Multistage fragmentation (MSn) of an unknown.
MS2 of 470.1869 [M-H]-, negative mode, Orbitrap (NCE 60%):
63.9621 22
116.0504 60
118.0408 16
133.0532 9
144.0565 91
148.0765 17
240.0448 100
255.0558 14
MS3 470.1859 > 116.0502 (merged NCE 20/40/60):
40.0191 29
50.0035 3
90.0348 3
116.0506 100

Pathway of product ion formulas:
C23H28N5O4S- -(C15H22N4O4S)-> C8H6N-
Question: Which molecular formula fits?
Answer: C23H29N5O4S
Question: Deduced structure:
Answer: C(Cn1nnc2cc(S(=O)(=O)N3CCCCC3C(=O)Nc3ccccc3CC)ccc21)OC
